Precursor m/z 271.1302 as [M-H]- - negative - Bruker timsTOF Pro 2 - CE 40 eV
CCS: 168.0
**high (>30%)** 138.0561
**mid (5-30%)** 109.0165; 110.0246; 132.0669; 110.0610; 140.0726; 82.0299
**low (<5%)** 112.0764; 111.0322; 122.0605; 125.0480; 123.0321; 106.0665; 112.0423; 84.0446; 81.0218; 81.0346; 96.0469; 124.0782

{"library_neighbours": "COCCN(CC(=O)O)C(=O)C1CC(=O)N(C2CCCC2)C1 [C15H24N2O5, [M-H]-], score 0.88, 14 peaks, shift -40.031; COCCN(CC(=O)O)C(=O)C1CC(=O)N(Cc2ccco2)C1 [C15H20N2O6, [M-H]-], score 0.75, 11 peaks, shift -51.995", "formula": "C12H20N2O5", "fragments": "138.0561 C7H8NO2-, 132.0669 C5H10NO3-, 110.0610 C6H8NO-, 110.0246 C5H4NO2-, 109.0165 C5H3NO2-", "groups": "carboxylic acid; amide; lactam; methoxy", "smiles": "CCN1CC(C(=O)N(CCOC)CC(=O)O)CC1=O"}
